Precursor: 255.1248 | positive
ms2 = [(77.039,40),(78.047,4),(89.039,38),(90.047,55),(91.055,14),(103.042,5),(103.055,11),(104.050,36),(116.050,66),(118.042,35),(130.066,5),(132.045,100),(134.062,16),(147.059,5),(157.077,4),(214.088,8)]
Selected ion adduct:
[M+H-CH3OH]+
Monoisotopic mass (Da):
286.1430
Which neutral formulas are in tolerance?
C7H20ClFN8O (+1.7 ppm), C15H18N4O2 (+2.7 ppm), C13H23N2O3P (-3.1 ppm), C10H24FN2O4P (-7.1 ppm); 23 CHNOPSFCl formulas within 10 ppm
Best-fit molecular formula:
C15H18N4O2
From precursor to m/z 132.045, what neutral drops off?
C6H9N3
Structure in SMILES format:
COCc1ccccc1C(=O)Nc1nnc2n1CCCC2
Instrument:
Bruker timsTOF Pro 2
Which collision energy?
60 eV
CCS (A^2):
155.1
